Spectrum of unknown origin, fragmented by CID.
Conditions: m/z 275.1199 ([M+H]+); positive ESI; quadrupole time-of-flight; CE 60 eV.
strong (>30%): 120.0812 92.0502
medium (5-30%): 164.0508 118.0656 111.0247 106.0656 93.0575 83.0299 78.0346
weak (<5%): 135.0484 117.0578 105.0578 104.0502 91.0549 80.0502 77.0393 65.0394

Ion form [M+H]+; neutral M computed as 275.1199 - 1.0073 = 274.1126.
10 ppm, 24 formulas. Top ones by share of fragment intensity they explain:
C8H15FN8S +0.7 ppm, 100%
C15H15FN2O2 +3.2 ppm, 100%
C10H16ClFN6 +6.3 ppm, 100%
C8H12F2N8O +8.8 ppm, 100%
Fragment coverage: C15H15FN2O2 equals C8H15FN8S. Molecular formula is C15H15FN2O2 (+3.2 ppm, RDBE 9).
Annotated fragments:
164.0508 C9H7FNO+, loss of C6H9NO
120.0812 C8H10N+, loss of C7H6FNO2
118.0656 C8H8N+, loss of C7H8FNO2
111.0247 C6H4FO+, loss of C9H12N2O
106.0656 C7H8N+, loss of C8H8FNO2
93.0575 C6H7N+, loss of C9H9FNO2
83.0299 C5H4F+, loss of C10H12N2O2
Result: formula C15H15FN2O2, SMILES O=C(CCCc1ccccn1)Nc1cc(F)ccc1O
Heads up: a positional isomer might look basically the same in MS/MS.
